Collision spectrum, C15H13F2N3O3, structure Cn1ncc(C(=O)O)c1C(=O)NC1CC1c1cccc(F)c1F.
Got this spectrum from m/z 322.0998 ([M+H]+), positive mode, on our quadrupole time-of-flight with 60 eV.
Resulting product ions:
81.046(129), 82.030(51), 101.020(95), 107.029(89), 108.057(102), 109.040(560), 119.029(51), 127.036(999), 133.045(803), 134.041(141), 136.051(312), 137.035(417), 145.046(36), 151.036(374), 153.031(168), 153.051(74), 164.045(77), 177.051(38), 190.047(43), 217.058(77)
Collision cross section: 168.1
